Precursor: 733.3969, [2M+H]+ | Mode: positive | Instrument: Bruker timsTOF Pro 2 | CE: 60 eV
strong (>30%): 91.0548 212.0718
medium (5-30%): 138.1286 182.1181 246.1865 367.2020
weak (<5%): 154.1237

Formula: C22H26N2O3. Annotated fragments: 367.2020 C22H27N2O3+, 212.0718 C13H10NO2+, 91.0548 C7H7+. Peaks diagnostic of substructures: 91.0548 = benzyl/tropylium. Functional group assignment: amide; benzene ring; pyridine; piperidine. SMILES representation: O=C(c1ccc(OCc2ccccc2)nc1)N1CCC(C2CCCO2)CC1.
